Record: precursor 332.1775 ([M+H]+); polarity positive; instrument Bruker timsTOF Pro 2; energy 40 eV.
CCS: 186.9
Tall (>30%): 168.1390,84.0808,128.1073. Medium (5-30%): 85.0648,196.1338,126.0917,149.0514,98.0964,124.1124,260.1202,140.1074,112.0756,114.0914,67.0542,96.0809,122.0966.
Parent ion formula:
C18H23FN3O2+
What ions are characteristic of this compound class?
84.0808 = tetrahydropyridinium (piperidine type)
Molecular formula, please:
C18H22FN3O2
Groups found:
tertiary amine; benzene ring; piperidine; aryl fluoride
Annotation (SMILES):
Fc1cccc(-c2noc(C3CCCN(CC4CCCO4)C3)n2)c1
